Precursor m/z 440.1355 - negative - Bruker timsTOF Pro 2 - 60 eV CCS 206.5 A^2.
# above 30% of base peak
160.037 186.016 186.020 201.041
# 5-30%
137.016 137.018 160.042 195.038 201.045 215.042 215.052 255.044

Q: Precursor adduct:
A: [M-H]-
Q: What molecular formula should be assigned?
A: C21H23ClF3N3O2
Q: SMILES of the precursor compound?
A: CC(=O)Nc1cc(C(=O)NCC(CN(C)C)c2ccc(Cl)cc2)cc(C(F)(F)F)c1
Q: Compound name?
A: N-[2-(4-chlorophenyl)-3-(dimethylamino)propyl]-3-acetamido-5-(trifluoromethyl)benzamide
